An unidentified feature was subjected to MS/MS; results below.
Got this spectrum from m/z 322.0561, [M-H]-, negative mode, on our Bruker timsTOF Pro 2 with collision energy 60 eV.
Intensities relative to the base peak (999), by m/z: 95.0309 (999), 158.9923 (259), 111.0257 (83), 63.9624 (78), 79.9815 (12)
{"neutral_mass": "323.0628", "precursor_ion": "C15H13FNO4S-", "fragments": "158.9923 C6H4FO2S-, 95.0309 C6H4F-, 63.9624 O2S-", "formula": "C15H14FNO4S", "rdbe": "9", "groups": "sulfonamide; benzene ring; aryl fluoride", "smiles": "O=S(=O)(NCc1ccc2c(c1)OCCO2)c1ccc(F)cc1"}
